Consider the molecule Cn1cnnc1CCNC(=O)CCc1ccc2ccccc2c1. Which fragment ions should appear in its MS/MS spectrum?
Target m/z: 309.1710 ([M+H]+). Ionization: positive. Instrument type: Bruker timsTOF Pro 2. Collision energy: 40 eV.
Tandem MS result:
    ProductMz Abundance [%]    Annotation
     110.0721         100.0       C5H8N3+
     127.0985          62.4      C5H11N4+
      98.0723          50.7       C4H8N3+
     141.0707          20.8        C11H9+
     155.0860           3.7       C12H11+
